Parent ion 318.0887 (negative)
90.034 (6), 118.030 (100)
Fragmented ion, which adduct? [M-H]-. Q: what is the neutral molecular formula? C18H13N3O3. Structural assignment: c1(OCc2ccoc2C(=O)Nc2ccncc2)cccc(C#N)c1. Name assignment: 3-[(3-cyanophenoxy)methyl]-N-(pyridin-4-yl)furan-2-carboxamide. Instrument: Bruker timsTOF Pro 2. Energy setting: 60 eV. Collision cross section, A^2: 187.9.
